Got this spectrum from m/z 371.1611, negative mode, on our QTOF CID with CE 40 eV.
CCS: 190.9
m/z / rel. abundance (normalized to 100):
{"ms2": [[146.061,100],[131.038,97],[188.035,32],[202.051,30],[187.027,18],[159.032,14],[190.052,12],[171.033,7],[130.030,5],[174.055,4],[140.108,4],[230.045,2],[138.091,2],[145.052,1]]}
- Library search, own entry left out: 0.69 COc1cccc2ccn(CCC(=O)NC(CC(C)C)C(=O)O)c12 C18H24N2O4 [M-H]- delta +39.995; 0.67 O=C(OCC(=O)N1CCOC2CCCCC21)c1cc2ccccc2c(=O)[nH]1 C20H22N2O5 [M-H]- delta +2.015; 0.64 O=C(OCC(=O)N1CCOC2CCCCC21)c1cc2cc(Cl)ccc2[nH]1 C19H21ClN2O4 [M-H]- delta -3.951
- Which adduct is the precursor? [M-H]-
- Exact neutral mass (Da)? 372.1685
- Empirical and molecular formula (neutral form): C20H24N2O5
- For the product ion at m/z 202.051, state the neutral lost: C9H15NO2
- Structure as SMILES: O(CC(=O)N1CCOC2CCCCC21)C(=O)c1cc2ccc(OC)cc2[nH]1
- Best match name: 2-(octahydro-2H-1,4-benzoxazin-4-yl)-2-oxoethyl 6-methoxy-1H-indole-2-carboxylate
